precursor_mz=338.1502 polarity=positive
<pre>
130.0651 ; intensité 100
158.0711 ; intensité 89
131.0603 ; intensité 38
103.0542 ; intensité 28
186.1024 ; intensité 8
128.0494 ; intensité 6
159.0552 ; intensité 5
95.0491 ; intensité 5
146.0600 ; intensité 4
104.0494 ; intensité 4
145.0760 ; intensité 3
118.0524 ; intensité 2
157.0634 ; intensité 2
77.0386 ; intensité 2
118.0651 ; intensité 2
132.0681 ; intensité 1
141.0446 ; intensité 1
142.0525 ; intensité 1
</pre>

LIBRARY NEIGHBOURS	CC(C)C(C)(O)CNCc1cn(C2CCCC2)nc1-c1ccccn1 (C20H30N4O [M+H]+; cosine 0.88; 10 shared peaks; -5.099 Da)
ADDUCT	[M+H]+
FORMULA	C19H19N3O3
PRECURSOR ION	C19H20N3O3+
CLASS	Carbonyl compounds
NAME	Voxelotor
SMILES	CC(C)n1nccc1-c1ncccc1COc1cccc(O)c1C=O
INSTRUMENT	Orbitrap ID-X
COLLISION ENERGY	60% (normalized)
